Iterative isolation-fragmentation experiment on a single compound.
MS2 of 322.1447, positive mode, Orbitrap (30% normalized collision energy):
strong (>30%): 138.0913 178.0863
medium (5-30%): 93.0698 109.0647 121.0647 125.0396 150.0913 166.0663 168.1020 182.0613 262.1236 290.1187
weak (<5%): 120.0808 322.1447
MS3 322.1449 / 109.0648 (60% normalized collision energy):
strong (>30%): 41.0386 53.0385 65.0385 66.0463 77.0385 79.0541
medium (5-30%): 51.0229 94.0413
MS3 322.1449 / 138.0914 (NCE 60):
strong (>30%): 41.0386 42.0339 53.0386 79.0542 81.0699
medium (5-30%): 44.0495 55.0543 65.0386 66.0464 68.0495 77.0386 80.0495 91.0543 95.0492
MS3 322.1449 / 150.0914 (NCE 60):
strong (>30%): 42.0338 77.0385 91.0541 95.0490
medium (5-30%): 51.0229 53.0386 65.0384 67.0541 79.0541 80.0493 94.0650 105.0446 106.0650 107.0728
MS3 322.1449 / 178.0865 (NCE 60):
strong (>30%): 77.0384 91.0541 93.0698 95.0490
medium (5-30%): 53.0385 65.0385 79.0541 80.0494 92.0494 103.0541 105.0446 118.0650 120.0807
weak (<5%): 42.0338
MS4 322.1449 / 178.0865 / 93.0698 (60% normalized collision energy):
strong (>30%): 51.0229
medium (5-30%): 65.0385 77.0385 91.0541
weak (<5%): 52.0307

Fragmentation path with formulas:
C17H21FNO4+, minus C10H12FNO3 gives C7H9O+
C17H21FNO4+, minus C9H9FO3 gives C8H12NO+
C17H21FNO4+, minus C8H9FO3 gives C9H12NO+
C17H21FNO4+, minus C7H9FO2 gives C10H12NO2+, minus C3H3NO2 gives C7H9+
Precursor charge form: [M+H]+
Candidate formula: C17H20FNO4
In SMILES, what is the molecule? C(=O)(OC)C1CC12CCN(C(=O)COc1ccc(F)cc1)CC2
